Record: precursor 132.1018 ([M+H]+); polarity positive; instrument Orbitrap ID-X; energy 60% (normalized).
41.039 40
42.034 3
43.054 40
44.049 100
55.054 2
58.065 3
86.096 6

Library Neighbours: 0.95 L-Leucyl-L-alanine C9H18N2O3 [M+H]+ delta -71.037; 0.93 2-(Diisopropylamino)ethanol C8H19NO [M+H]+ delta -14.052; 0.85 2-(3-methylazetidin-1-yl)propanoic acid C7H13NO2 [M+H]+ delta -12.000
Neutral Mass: 131.0946
Candidate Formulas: C6H13NO2 (-0.8 ppm)
Formula: C6H13NO2
Rdbe: 1
Class: Carboxylic acids and derivatives / Amino acids, peptides, and analogues
Smiles: CC(C)CC(N)C(=O)O
Reported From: Caenorhabditis elegans, Homo sapiens, Saccharomyces cerevisiae, Punica granatum and others
